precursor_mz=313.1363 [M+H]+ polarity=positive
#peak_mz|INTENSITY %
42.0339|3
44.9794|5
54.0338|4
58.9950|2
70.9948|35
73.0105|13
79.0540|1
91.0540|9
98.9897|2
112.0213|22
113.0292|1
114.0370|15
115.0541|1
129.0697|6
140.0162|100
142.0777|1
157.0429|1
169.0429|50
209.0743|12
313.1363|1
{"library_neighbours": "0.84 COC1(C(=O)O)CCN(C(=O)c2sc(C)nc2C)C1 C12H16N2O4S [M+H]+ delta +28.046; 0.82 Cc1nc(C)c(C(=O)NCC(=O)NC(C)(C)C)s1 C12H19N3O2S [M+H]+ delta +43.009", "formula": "C18H20N2OS", "precursor_ion": "C18H21N2OS+", "rdbe": "10", "smiles": "C12(CC(c3ccccc3)C1)CN(C(=O)c1sc(C)nc1C)C2", "instrument": "Orbitrap ID-X", "collision_energy": "NCE 60%"}
